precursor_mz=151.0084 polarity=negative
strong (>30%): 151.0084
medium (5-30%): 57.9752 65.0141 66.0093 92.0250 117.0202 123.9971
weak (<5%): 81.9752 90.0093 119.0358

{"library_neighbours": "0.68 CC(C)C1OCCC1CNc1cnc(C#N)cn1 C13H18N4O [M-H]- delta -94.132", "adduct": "[M-H]-", "formula": "C5H4N4S", "neutral_losses": "H2S (hydrogen sulfide) to 117.0202", "class": "Purines and purine derivatives", "groups": "thiol; imidazole; pyrimidine", "name": "mercaptopurine", "smiles": "Sc1ncnc2nc[nH]c12", "instrument": "Orbitrap ID-X", "collision_energy": "NCE 20/45/60 merged"}
